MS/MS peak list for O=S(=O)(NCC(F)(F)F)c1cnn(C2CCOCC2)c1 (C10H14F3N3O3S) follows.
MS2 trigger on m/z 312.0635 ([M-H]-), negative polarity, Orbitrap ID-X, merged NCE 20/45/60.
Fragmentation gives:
m/z,intensité,attribution
63.962,5,O2S-
66.034,2,
67.030,17,C3H3N2-
68.995,29,CF3-
93.045,6,C5H5N2-
149.033,3,
151.087,30,C8H11N2O-
183.012,3,
184.015,3,
215.049,9,C8H11N2O3S-
292.057,7,C10H12F2N3O3S-
312.063,100,C10H13F3N3O3S-
